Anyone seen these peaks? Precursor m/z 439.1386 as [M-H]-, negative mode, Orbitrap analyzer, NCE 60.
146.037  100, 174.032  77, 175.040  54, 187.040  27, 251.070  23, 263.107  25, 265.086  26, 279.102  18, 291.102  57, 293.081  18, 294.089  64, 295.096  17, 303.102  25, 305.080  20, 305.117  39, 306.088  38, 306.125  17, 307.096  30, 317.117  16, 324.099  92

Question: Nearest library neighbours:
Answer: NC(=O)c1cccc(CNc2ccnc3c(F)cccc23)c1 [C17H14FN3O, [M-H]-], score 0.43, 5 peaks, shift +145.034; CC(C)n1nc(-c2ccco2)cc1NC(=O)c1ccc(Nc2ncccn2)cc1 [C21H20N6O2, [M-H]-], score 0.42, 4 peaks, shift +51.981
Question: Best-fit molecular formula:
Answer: C24H24O8
Question: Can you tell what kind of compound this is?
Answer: Phenylpropanoids and polyketides > Depsides and depsidones
Question: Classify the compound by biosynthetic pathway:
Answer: Polyketides > Aromatic polyketides > Depsidones
Question: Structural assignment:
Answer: CC=C(C)c1cc(OC)c(C)c2c1Oc1c(CO)c(O)cc(C(C)=CC(=O)O)c1C(=O)O2
Question: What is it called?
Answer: Auranticin A
